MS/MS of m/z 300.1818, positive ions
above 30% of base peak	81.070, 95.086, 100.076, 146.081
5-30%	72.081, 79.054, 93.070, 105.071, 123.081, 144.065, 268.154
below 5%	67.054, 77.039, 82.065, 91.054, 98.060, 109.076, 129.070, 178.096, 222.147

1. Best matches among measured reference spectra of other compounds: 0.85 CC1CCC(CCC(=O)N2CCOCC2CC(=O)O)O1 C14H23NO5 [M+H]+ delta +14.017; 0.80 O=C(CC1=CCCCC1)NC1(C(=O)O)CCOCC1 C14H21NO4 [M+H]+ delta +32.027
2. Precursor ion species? [M+H]+
3. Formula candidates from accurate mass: C11H21F4N5 (+4.1 ppm), C15H25NO5 (+4.2 ppm), C16H26FNOS (+8.7 ppm); 17 CHNOPSFCl formulas within 10 ppm
4. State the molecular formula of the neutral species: C15H25NO5
5. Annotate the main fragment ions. 146.081 C6H12NO3+, 100.076 C5H10NO+, 95.086 C7H11+, 81.070 C6H9+, 79.054 C6H7+
6. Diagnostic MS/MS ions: 100.076 = methylene-morpholinium
7. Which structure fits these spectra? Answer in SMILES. COC1CCCC(CC(=O)N2CC(C)OC(C(=O)O)C2)C1
8. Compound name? rac-(2R,6R)-4-[2-(3-methoxycyclohexyl)acetyl]-6-methylmorpholine-2-carboxylic acid
9. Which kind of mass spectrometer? Bruker timsTOF Pro 2
10. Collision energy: 40 eV
